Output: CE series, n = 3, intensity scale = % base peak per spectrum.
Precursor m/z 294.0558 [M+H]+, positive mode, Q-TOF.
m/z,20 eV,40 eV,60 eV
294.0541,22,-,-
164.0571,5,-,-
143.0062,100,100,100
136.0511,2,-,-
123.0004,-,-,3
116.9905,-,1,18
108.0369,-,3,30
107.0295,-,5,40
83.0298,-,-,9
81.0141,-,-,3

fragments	143.0062 C7H5ClF+, 108.0369 C7H5F+, 107.0295 C7H4F+
formula	C12H9ClFN5O
smiles	Cn1ncc2c(=O)n(Cc3c(F)cccc3Cl)nnc21
